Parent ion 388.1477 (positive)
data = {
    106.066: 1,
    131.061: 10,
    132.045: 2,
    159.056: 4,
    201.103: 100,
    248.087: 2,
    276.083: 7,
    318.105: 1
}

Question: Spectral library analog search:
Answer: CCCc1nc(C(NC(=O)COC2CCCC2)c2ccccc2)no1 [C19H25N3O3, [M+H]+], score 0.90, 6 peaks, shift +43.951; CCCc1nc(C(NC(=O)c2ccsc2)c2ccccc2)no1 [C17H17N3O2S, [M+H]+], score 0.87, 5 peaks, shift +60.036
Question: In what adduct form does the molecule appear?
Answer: [M+H]+
Question: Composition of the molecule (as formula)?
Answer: C20H19F2N3O3
Question: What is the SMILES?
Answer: CCCc1nc(C(NC(=O)COc2ccc(F)cc2F)c2ccccc2)no1
Question: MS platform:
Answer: Bruker timsTOF Pro 2
Question: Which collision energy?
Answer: 20 eV
Question: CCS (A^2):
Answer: 191.8
